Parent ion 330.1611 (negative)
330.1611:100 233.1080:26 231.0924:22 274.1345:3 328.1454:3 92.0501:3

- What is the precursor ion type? [M-H]-
- Assigned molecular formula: C21H21N3O
- Main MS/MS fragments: 233.1080 C16H13N2-; 231.0924 C16H11N2-
- Neutral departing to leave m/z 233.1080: C5H7NO
- Assigned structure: Cc1ccc2nc(C(=O)N3CCCC3)cc(Nc3ccccc3)c2c1
- MS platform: Orbitrap ID-X
- Which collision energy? NCE 20/60 merged
